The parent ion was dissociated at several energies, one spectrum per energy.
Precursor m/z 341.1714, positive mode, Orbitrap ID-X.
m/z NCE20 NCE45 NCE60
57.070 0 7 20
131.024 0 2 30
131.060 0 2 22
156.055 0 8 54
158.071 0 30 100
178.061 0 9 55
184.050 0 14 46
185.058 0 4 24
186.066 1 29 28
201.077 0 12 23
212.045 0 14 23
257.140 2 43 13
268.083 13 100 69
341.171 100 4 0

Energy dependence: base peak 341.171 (C17H21N6O2+) at low CE -> 158.071 (C9H8N3+) at high CE.
Adduct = [M+H]+
Formula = C17H20N6O2
Smiles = CCCCNC(=O)c1cnn(-c2cc(-c3nc(C)no3)ccn2)c1C
Name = N-BUTYL-5-METHYL-1-[4-(3-METHYL-1,2,4-OXADIAZOL-5-YL)PYRIDIN-2-YL]-1H-PYRAZOLE-4-CARBOXAMIDE
